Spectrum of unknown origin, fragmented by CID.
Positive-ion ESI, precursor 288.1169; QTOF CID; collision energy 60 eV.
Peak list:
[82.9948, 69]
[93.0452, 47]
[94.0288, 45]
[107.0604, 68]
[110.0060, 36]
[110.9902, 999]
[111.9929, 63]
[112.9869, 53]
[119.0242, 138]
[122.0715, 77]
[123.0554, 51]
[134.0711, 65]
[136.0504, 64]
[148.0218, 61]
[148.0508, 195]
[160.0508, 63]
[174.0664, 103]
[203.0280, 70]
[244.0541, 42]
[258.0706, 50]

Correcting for [M+H]+, the parent compound comes out at 288.1169 - 1.0073 = 287.1096 Da.
Tolerance 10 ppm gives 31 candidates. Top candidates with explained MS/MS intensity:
C7H19ClFN7S +0.4 ppm, 80%
C15H17N3OS +1.4 ppm, 95%
C12H18FN3O2S -2.6 ppm, 86%
Note: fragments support C15H17N3OS best. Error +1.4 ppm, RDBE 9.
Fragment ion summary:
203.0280 C10H7N2OS+, loss of piperidine (C5H11N)
174.0664 C9H8N3O+, loss of C6H10S
148.0508 C7H6N3O+, loss of C8H12S
122.0715 C6H8N3+, loss of C9H10OS
119.0242 C6H3N2O+, loss of C9H15NS
110.9902 C5H3OS+, loss of C10H15N3
82.9948 C4H3S+, loss of C11H15N3O
Structural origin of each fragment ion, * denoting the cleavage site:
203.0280 *c1ccc(NC(=O)c2cccs2)cn1
119.0242 *C(=O)Nc1ccc(*)nc1
110.9902 *C(=O)c1cccs1
82.9948 *c1cccs1
Our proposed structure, O=C(Nc1ccc(N2CCCCC2)nc1)c1cccs1, matches the formula C15H17N3OS.
Some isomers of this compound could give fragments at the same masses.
